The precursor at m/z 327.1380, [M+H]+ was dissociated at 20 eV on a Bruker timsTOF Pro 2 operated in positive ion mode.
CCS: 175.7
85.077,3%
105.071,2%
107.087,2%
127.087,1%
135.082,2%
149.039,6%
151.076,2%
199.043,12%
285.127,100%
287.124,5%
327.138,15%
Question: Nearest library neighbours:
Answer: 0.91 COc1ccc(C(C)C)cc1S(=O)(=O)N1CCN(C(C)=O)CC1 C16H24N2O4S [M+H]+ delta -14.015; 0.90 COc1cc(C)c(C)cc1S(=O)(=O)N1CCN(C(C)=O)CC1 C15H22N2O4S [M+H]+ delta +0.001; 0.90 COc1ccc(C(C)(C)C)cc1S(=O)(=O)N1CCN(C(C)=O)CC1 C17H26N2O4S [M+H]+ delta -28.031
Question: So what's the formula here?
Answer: C15H22N2O4S
Question: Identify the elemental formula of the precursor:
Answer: C15H23N2O4S+
Question: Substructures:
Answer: amide; methoxy; sulfonamide; benzene ring; piperazine
Question: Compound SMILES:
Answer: CCc1ccc(OC)c(S(=O)(=O)N2CCN(C(C)=O)CC2)c1
